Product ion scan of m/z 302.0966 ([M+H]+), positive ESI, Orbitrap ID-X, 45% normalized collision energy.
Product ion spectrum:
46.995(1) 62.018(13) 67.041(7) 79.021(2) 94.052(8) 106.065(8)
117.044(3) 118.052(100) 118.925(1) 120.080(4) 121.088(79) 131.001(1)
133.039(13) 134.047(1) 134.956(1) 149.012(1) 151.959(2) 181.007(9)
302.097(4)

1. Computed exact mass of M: 301.0885
2. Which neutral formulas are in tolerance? C10H18F3N3S2 (-0.3 ppm), C12H16FN3O3S (-1.1 ppm), C15H15N3O2S (+2.7 ppm), C13H20NO3PS (-2.7 ppm); 22 CHNOPSFCl formulas within 5 ppm
3. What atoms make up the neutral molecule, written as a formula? C15H15N3O2S
4. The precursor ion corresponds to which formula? C15H16N3O2S+
5. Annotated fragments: 181.007 C7H5N2O2S+; 121.088 C8H11N+; 120.080 C8H10N+; 118.052 C7H6N2+; 106.065 C7H8N+
6. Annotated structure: Cc1ccc(C)c(NS(=O)(=O)c2c[nH]c3ncccc23)c1
